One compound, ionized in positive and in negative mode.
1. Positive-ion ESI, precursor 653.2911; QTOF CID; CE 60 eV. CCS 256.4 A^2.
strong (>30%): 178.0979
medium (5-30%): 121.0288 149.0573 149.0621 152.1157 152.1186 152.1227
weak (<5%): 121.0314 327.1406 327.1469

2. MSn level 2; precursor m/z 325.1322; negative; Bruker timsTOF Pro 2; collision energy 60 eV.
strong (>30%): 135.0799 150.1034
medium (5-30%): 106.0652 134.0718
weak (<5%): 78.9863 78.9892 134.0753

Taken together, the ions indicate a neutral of 326.1419 from 653.2911 as [2M+H]+; 326.1395 from 325.1322 as [M-H]-.
What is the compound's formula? C14H22N4O3S
Note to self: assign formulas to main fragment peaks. from the [2M+H]+ precursor, 327.1469 C14H23N4O3S+; 178.0979 C9H12N3O+; 152.1186 C8H14N3+
Give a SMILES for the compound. CC1(NC(=O)Nc2ccc(C(C)(C)C)nn2)CCS(=O)(=O)C1
